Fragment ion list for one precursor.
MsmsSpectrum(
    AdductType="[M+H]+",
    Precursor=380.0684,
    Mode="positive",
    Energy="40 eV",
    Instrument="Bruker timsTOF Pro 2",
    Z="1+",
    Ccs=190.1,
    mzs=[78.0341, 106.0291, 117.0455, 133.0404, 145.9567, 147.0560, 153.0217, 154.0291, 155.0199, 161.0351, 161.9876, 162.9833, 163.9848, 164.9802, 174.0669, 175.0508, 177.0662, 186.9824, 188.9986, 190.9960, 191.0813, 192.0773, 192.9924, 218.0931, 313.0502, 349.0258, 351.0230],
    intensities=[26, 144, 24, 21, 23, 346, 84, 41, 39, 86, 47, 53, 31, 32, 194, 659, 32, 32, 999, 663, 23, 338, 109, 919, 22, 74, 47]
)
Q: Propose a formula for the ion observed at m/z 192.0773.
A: C9H10N3O2+
Q: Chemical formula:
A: C16H15Cl2N5O2
Q: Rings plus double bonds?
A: 11
Q: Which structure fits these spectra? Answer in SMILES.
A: Cc1cc(C(=O)NCCNc2ncc(Cl)cc2Cl)c2c(C)noc2n1
